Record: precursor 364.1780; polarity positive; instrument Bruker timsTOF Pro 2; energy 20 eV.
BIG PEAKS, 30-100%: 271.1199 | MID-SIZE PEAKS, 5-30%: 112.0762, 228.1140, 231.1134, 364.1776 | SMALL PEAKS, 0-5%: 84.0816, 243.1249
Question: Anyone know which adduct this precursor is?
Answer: [M+H]+
Question: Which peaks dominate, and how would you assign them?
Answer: 271.1199 C14H15N4O2+, 243.1249 C13H15N4O+, 231.1134 C13H15N2O2+, 228.1140 C13H14N3O+, 112.0762 C6H10NO+, 84.0816 C5H10N+
Question: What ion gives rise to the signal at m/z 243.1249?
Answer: C13H15N4O+
Question: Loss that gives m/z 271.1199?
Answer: C6H7N
Question: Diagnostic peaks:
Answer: 84.0816 = tetrahydropyridinium (piperidine type)
Question: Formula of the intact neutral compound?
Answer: C20H21N5O2
Question: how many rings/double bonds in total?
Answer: 13
Question: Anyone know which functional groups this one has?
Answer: amide, urea, benzene ring, piperidine, pyrazole
Question: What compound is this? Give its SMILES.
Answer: c1ccc(NC(=O)N2CCCC(C(=O)Nc3ccc4[nH]ncc4c3)C2)cc1
